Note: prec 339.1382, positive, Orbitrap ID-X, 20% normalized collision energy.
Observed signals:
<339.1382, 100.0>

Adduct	[M+H]+
Candidate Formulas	C24H18O2 (+0.7 ppm), C17H18N6S (-1.3 ppm), C13H21ClF2N4O2 (-3.5 ppm), C14H24FO6P (+4.3 ppm); 32 CHNOPSFCl formulas within 5 ppm
Formula	C17H18N6S
